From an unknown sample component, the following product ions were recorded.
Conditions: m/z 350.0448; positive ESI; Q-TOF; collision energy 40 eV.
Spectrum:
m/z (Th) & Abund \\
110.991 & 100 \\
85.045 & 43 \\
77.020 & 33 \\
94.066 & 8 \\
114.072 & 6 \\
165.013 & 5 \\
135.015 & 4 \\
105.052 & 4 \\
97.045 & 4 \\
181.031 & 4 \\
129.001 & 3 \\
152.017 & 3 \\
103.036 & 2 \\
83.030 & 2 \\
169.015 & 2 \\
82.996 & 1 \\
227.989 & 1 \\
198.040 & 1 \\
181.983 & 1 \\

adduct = [M+H]+
formula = C12H13F2N3O3S2
name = 2-(2,2-difluorocyclopropyl)-N-{[5-(thiophen-2-yl)-1,2,4-oxadiazol-3-yl]methyl}ethane-1-sulfonamide
smiles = O=S(=O)(CCC1CC1(F)F)NCc1noc(-c2cccs2)n1
